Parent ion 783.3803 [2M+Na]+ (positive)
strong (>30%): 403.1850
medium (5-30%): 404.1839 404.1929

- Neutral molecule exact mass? 380.1961
- Formula: C20H24N6O2
- Instrument: Bruker timsTOF Pro 2
- Which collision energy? 20/40/60 eV combined
- CCS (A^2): 270.2
